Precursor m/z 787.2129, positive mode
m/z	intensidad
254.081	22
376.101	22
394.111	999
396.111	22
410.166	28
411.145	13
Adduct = [2M+H]+
Neutral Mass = 393.1035
Formula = C22H19NO4S
Fragments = 394.111 C22H20NO4S+
Smiles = O=C(O)c1cccc(C(=O)Nc2cccc(CS(=O)Cc3ccccc3)c2)c1
Instrument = Bruker timsTOF Pro 2
Collision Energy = 20 eV
Ccs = 268.7
